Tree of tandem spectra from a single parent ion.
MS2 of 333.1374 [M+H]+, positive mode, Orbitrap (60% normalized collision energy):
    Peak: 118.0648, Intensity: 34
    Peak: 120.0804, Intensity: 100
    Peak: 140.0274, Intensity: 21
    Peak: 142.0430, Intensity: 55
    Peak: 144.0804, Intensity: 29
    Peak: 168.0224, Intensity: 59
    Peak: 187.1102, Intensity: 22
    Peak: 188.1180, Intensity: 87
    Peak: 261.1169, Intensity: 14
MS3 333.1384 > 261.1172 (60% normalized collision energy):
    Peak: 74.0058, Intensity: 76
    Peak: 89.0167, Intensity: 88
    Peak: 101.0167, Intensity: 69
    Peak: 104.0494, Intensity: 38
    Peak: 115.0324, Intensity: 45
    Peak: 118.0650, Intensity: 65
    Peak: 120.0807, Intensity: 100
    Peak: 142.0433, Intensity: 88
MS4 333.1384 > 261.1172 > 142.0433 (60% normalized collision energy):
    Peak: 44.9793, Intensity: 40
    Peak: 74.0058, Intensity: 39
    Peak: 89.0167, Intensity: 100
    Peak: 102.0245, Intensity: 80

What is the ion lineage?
C16H21N4O2S+ -(C3H4O2)-> C13H17N4S+ -(C8H9N)-> C5H8N3S+
Q: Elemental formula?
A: C16H20N4O2S
Q: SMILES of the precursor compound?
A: CCOC(=O)c1sc(N2CCN(c3ccccc3)CC2)nc1N
